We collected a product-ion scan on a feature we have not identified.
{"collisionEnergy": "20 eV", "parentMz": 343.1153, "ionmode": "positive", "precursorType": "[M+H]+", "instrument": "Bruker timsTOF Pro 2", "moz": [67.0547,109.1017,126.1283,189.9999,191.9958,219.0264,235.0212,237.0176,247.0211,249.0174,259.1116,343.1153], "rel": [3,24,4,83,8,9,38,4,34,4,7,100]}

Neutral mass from [M+H]+: 343.1153 - 1.0073 = 342.1080 Da.
Mass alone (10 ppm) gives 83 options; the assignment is C15H22N2O3S2, error +2.5 ppm, RDBE 6.
Fragments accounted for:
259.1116 C11H19N2O3S+, loss of C4H4S
247.0211 C8H11N2O3S2+, loss of C7H12
237.0176 C10H9N2OS2+, loss of C5H14O2
189.9999 C6H8NO2S2+, loss of C9H15NO
126.1283 C8H16N+, loss of C7H7NO3S2
109.1017 C8H13+, loss of C7H10N2O3S2
Bond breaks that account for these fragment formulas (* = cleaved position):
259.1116 *S(=O)(=O)NC(C)C(=O)NCCC1=CCCCC1
247.0211 *CNC(=O)C(C)NS(=O)(=O)c1cccs1
189.9999 *C(C)NS(=O)(=O)c1cccs1
126.1283 *NCCC1=CCCCC1
Compound: CC(NS(=O)(=O)c1cccs1)C(=O)NCCC1=CCCCC1; Formula: C15H22N2O3S2
